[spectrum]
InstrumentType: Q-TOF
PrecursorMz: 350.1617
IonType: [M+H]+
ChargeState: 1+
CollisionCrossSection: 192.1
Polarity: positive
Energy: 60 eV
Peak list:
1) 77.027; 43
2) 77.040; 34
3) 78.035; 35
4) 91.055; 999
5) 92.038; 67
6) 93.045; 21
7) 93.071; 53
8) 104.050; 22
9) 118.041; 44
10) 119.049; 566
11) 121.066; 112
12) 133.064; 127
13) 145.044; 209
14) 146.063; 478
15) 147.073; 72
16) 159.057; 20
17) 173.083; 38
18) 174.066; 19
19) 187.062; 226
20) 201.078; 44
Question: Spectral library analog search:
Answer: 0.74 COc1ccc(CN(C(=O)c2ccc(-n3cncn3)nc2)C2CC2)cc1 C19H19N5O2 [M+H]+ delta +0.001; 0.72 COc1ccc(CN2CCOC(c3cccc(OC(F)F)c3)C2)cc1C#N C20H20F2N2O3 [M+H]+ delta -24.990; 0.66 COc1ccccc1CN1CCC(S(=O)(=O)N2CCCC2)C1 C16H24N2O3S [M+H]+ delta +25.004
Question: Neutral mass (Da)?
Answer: 349.1539
Question: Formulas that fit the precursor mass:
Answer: C19H19N5O2 (+1.6 ppm), C9H26ClFN7O2P (-4.0 ppm), C13H21F2N5O4 (-5.0 ppm), C10H26F2N5O2PS (+9.0 ppm); 55 CHNOPSFCl formulas within 10 ppm
Question: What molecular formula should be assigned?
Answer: C19H19N5O2
Question: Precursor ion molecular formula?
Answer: C19H20N5O2+
Question: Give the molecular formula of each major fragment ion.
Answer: 187.062 C9H7N4O+, 133.064 C9H9O+, 121.066 C8H9O+, 119.049 C8H7O+, 91.055 C7H7+
Question: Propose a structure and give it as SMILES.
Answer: c1ccc(OC)c(CN(C(=O)c2ccnc(-n3cncn3)c2)C2CC2)c1
